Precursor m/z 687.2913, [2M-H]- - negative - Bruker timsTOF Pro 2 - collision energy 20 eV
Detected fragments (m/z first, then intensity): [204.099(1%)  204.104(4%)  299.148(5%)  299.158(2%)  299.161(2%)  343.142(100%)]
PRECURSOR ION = C34H39N8O8-
FORMULA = C17H20N4O4
RDBE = 10
GROUPS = carboxylic acid, amide, benzene ring
SMILES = CCCOc1cccc(C(=O)N2Cc3nnc(C)n3CC2C(=O)O)c1
